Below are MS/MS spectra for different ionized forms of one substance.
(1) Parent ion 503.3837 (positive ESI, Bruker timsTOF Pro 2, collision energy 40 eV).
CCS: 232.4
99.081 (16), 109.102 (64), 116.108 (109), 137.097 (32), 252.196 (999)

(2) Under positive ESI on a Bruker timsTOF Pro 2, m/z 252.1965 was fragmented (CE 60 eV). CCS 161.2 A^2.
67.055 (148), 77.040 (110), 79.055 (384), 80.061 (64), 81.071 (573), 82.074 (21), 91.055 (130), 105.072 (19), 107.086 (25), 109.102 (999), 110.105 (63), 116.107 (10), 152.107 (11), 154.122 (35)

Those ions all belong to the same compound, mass 251.1882 from 503.3837 as [2M+H]+, 251.1892 from 252.1965 as [M+H]+.
formula	C15H25NO2
fragments	from the [2M+H]+ precursor, 252.196 C15H26NO2+; 137.097 C9H13O+; 116.108 C6H14NO+; 109.102 C8H13+
smiles	O=C(NC1CCCOCC1)C1CC2CCC1CC2
